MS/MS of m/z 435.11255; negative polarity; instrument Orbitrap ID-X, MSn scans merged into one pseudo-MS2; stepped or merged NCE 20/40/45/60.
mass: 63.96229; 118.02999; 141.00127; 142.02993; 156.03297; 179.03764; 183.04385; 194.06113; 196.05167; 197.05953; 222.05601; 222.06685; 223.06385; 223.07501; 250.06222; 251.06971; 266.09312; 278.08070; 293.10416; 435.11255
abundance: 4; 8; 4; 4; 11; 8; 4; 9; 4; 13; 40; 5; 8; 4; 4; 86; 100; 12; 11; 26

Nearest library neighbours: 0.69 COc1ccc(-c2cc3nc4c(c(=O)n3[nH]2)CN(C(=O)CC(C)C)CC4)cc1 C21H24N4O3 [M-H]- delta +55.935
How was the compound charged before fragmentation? [M-H]-
Neutral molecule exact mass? 436.1205
Provide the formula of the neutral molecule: C22H20N4O4S
Please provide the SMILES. COc1ccc(-c2cc3nc4c(c(=O)n3[nH]2)CN(S(=O)(=O)c2ccccc2)CC4)cc1
